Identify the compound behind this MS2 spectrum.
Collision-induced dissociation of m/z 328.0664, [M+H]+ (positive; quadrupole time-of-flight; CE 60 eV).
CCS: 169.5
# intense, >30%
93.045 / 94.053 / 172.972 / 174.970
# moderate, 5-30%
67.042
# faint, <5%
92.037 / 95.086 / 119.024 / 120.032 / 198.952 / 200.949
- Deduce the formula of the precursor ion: C13H19BrN3O2+
- Assign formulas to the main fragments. 198.952 C6H4BrN2O+; 172.972 C5H6BrN2+; 94.053 C5H6N2+; 93.045 C5H5N2+; 67.042 C4H5N+
- Neutral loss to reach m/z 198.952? C7H15NO
- Formula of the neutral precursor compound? C13H18BrN3O2
- Hydrogen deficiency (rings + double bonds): 6
- SMILES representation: O=C(NCC1(O)CCCCC1)Nc1ccncc1Br
- Compound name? 1-(3-bromopyridin-4-yl)-3-[(1-hydroxycyclohexyl)methyl]urea
